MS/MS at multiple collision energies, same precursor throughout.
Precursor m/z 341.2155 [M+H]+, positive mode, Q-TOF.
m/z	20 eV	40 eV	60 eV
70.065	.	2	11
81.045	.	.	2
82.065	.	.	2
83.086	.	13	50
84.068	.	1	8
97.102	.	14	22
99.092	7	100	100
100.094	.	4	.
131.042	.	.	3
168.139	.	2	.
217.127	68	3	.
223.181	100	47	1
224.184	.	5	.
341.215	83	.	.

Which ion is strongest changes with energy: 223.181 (C13H23N2O+) at the low end, 99.092 (C5H11N2+) at the high end.
Fragments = 223.181 C13H23N2O+, 217.127 C9H15F2N4+, 99.092 C5H11N2+, 97.102 C7H13+, 83.086 C6H11+, 70.065 C4H8N+
Formula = C17H26F2N4O
Smiles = CC1(CC(=O)N2CCN(Cc3nccn3C(F)F)CC2)CCCC1
